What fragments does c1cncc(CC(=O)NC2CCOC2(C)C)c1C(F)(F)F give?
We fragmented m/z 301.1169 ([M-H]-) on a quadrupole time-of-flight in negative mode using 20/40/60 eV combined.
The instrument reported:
BIG PEAKS: 261.1047 [C14H14FN2O2-]. MID-SIZE PEAKS: 143.0254 / 160.0385 [C7H5F3N-] / 163.0316 [C8H4FN2O-] / 241.0984 [C14H13N2O2-] / 301.1167 [C14H16F3N2O2-]. SMALL PEAKS: 114.0225 [C7H2N2-] / 134.0283 / 145.0413 [C8H5N2O-] / 162.0234 [C8H3FN2O-].
